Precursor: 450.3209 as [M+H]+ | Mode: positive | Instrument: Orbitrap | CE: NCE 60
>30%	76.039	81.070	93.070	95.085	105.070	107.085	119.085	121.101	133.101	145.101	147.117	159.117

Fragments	133.101 C10H13+; 119.085 C9H11+; 107.085 C8H11+; 105.070 C8H9+; 95.085 C7H11+; 93.070 C7H9+; 81.070 C6H9+; 76.039 C2H6NO2+
Formula	C26H43NO5
Class	Lipids and lipid-like molecules > Steroids and steroid derivatives > Bile acids, alcohols and derivatives
Np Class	Terpenoids > Steroids
Smiles	CC(CCC(=O)NCC(=O)O)C1CCC2C3C(O)CC4CC(O)CCC4(C)C3CCC12C
Main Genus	Homo
